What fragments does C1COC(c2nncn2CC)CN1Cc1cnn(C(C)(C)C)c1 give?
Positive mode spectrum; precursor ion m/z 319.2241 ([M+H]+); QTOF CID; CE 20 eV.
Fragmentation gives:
**+++ (above 30% of base peak)** 81.0450 [C4H5N2+]; 137.1078 [C8H13N2+]; 319.2245 [C16H27N6O+]
**++ (5-30%)** 195.1245 [C9H15N4O+]
CCS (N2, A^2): 179.6
